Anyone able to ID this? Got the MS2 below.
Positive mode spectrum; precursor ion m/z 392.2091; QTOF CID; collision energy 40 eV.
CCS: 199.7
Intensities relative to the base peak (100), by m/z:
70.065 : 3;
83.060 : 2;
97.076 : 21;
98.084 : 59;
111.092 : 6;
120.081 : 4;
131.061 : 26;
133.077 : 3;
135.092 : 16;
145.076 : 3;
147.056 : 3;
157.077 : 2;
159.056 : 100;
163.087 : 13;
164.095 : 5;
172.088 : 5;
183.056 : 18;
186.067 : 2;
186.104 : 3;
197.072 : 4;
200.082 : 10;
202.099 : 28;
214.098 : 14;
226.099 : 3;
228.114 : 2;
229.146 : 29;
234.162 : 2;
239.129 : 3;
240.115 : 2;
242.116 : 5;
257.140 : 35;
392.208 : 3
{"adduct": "[M+H]+", "formula": "C22H25N5O2", "smiles": "Cc1ccccc1NC(=O)CN1CCN(Cc2cc(=O)n3ccccc3n2)CC1"}
